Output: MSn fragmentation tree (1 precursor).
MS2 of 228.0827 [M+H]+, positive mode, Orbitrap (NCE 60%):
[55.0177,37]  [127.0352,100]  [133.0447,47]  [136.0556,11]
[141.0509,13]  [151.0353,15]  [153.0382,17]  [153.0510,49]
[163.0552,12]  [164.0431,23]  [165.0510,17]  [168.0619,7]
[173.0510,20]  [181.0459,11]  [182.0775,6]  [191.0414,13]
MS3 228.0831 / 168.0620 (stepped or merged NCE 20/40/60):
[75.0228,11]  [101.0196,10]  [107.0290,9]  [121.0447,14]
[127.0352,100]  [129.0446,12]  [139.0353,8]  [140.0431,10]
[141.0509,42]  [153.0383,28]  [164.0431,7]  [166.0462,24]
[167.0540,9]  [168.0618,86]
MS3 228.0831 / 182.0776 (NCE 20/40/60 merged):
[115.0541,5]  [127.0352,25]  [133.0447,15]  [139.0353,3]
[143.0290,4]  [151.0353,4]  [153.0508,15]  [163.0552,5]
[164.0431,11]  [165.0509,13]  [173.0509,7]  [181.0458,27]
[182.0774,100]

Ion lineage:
C11H12F2NO2+, minus C2H4O2 gives C9H8F2N+
C11H12F2NO2+, minus CH2O2 gives C10H10F2N+
formula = C11H11F2NO2
smiles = O=C(O)C1CNCC1c1ccc(F)cc1F
name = (3S,4R)-4-(2,4-DIFLUOROPHENYL)PYRROLIDINE-3-CARBOXYLIC ACID
